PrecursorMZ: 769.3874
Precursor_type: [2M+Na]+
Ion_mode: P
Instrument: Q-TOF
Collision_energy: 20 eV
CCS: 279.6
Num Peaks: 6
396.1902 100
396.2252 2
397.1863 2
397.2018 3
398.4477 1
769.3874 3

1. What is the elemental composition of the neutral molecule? C20H27N3O4
2. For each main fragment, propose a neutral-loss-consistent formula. 396.1902 C20H27N3NaO4+
